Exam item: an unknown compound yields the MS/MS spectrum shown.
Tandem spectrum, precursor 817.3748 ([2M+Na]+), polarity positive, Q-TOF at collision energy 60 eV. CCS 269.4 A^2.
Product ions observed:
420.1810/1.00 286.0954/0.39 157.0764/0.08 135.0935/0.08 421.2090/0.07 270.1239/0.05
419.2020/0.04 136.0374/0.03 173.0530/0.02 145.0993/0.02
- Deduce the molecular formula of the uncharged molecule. C21H24FN5O2
- Deduced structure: Cc1ccc(-c2noc(CCC(=O)N(C)C3CCCc4c3cnn4C)n2)cc1F
